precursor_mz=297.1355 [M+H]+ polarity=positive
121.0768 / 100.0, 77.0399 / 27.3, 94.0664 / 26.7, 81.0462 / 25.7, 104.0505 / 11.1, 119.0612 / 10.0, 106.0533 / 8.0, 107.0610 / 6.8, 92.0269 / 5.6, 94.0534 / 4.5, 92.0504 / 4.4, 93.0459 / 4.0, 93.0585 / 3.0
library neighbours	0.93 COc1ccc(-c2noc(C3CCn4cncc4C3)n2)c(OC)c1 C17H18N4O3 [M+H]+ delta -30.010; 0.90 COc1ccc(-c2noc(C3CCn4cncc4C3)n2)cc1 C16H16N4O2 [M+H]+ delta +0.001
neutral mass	296.1273
formula	C16H16N4O2
fragments	121.0768 C7H9N2+; 119.0612 C7H7N2+; 107.0610 C6H7N2+; 106.0533 C6H6N2+; 104.0505 C7H6N+; 94.0664 C6H8N+; 81.0462 C4H5N2+; 77.0399 C6H5+
smiles	COc1cccc(-c2noc(C3CCn4cncc4C3)n2)c1
instrument	Bruker timsTOF Pro 2
collision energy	60 eV
ccs	177.0
